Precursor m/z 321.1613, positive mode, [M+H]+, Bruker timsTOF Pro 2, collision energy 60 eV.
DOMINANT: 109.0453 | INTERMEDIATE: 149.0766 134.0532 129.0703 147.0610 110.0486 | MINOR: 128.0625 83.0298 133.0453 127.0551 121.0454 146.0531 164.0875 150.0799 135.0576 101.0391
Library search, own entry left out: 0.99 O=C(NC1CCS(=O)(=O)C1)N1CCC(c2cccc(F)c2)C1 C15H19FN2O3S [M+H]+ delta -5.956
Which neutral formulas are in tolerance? C8H23F2N6O3P (+0.9 ppm), C17H21FN2O3 (+1.3 ppm), C16H26ClFO3 (-4.5 ppm), C15H20F4N2O (+8.9 ppm); 33 CHNOPSFCl formulas within 10 ppm
What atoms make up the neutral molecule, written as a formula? C17H21FN2O3
For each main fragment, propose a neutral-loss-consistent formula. 149.0766 C10H10F+, 147.0610 C10H8F+, 134.0532 C9H7F+, 129.0703 C10H9+, 109.0453 C7H6F+
Suggested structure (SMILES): c1(F)ccccc1C1CCN(C(=O)NC2CCC(C(=O)O)C2)C1
